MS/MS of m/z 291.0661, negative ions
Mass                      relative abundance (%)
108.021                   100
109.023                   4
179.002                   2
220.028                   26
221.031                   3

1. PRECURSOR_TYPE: [M-H]-
2. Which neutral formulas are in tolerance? C13H13ClN4O2 (+2.3 ppm), C8H18F2N2O3S2 (+2.3 ppm), C10H17ClN4O2S (-9.2 ppm); 57 CHNOPSFCl formulas within 10 ppm
3. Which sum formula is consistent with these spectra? C13H13ClN4O2
4. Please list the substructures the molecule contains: amide; benzene ring; pyrazole; aryl chloride
5. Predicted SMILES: NC(=O)CCn1ccc(NC(=O)c2cccc(Cl)c2)n1
6. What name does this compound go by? N-[1-(2-carbamoylethyl)-1H-pyrazol-3-yl]-3-chlorobenzamide
7. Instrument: Bruker timsTOF Pro 2
8. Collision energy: 40 eV
9. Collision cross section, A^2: 169.4
